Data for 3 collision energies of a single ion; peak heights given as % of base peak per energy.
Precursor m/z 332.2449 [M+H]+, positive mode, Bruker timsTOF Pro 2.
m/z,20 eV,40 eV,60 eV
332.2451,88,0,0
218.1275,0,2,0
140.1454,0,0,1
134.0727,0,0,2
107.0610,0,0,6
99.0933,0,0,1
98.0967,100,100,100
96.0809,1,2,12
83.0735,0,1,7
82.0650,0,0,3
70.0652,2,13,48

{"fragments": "98.0967 C6H12N+, 96.0809 C6H10N+, 70.0652 C4H8N+", "formula": "C18H29N5O", "smiles": "Cc1cc(C(=O)N2CCN(C3CCN(C)CC3)C(C)C2)nc(C)n1"}
